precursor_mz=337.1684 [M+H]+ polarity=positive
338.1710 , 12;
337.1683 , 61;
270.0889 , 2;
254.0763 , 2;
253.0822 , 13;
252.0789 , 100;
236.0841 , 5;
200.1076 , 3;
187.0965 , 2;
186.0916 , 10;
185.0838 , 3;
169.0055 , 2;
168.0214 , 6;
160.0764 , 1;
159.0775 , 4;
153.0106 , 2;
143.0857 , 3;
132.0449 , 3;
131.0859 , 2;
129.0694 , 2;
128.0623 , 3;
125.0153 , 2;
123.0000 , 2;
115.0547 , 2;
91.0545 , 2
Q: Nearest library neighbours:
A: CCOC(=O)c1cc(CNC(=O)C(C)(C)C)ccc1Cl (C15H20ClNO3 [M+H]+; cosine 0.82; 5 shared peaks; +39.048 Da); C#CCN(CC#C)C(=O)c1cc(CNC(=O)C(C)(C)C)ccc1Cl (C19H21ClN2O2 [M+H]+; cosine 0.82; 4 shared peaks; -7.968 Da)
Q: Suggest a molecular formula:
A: C18H25ClN2O2
Q: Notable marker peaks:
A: 125.0153 = chlorobenzyl; 91.0545 = benzyl/tropylium
Q: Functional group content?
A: amide, benzene ring, aryl chloride
Q: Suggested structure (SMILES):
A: c1(CNC(=O)C(C)(C)C)ccc(Cl)c(C(=O)N(C)CC(=C)C)c1
Q: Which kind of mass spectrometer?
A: Bruker timsTOF Pro 2
Q: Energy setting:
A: stepped 20/40/60 eV
Q: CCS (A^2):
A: 181.1
